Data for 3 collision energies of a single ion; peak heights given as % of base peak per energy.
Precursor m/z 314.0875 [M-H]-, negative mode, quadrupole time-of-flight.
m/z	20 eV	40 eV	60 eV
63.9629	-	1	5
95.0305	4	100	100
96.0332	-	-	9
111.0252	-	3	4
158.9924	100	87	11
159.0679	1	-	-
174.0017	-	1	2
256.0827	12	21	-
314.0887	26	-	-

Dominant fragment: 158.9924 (C6H4FO2S-) at low energy, 95.0305 (C6H4F-) at high energy.
1. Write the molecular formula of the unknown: C14H18FNO4S
2. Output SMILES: O=C(O)CN(C1CCCCC1)S(=O)(=O)c1ccc(F)cc1
